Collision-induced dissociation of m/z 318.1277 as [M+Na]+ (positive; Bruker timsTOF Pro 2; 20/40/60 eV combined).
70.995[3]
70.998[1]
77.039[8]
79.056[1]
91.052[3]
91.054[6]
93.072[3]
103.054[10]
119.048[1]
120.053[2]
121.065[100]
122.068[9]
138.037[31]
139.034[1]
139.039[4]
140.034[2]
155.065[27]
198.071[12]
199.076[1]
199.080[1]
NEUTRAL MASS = 295.1395
FORMULA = C13H20F3NO3
RDBE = 3
SMILES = COC(=O)C1CCCCCC1NC(=O)CCC(F)(F)F
NAME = methyl 2-(4,4,4-trifluorobutanamido)cycloheptane-1-carboxylate
